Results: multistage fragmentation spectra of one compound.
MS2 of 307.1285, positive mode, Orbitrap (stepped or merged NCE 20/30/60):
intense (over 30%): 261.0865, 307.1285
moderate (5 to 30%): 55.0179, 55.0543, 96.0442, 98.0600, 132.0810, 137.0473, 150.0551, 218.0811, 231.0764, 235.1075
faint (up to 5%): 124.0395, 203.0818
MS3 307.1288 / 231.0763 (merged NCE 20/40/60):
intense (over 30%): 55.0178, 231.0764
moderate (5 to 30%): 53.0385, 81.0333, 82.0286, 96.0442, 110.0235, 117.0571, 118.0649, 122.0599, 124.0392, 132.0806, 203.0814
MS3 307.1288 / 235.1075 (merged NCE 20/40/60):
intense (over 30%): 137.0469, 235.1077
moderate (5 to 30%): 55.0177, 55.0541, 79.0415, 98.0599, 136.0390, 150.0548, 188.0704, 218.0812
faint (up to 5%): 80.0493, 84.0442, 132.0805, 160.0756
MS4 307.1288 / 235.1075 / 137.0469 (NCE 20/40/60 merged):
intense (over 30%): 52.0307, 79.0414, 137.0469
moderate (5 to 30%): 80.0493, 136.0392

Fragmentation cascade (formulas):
C15H19N2O5+, minus C3H8O2 gives C12H11N2O3+
C15H19N2O5+, minus C3H4O2 gives C12H15N2O3+, minus C5H8NO gives C7H7NO2+
Q: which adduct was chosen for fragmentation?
[M+H]+
Which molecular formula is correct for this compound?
C15H18N2O5
Structure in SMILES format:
CCOC(=O)NCC1CC(=O)N(c2ccc3c(c2)OCO3)C1
